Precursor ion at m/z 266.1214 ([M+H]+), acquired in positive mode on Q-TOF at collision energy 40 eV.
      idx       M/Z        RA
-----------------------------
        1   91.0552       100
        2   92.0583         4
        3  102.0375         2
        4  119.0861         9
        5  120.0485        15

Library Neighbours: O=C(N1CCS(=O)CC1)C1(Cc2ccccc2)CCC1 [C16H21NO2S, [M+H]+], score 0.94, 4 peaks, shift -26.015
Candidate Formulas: C14H19NO2S (+1.8 ppm), C11H20FNO3S (-2.5 ppm), C11H17F2NO4 (+5.9 ppm), C11H18ClF2N3 (-6.1 ppm), C7H16FN7OS (+7.6 ppm); 11 CHNOPSFCl formulas within 10 ppm
Formula: C14H19NO2S
Precursor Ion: C14H20NO2S+
Smiles: c1(C(CC)C(=O)N2CCS(=O)CC2)ccccc1
Name: 4-(2-phenylbutanoyl)-1lambda4-thiomorpholin-1-one
